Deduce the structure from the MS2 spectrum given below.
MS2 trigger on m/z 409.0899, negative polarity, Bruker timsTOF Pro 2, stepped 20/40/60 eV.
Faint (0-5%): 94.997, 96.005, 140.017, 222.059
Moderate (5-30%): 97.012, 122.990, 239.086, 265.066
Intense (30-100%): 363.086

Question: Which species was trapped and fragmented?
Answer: [M+HCOO]-
Question: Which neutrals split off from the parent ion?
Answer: CH2O2 (formic acid from the adduct) to 363.086
Question: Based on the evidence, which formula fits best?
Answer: C17H20N2O3S2
Question: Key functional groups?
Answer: amide, morpholine, thiophene
Question: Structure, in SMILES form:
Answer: O=C(Cc1cccs1)NCC1CN(C(=O)Cc2cccs2)CCO1
